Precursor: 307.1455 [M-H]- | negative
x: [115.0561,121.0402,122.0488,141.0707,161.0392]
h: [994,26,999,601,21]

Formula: C19H20N2O2
Precursor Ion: C19H19N2O2-
Fragments: 141.0707 C11H9-; 122.0488 C6H6N2O-; 115.0561 C9H7-
Smiles: Cc1cc(=O)n(C)cc1NC(=O)C1CC12CCc1ccccc12
Instrument: Bruker timsTOF Pro 2
Collision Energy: 60 eV
Ccs: 182.7
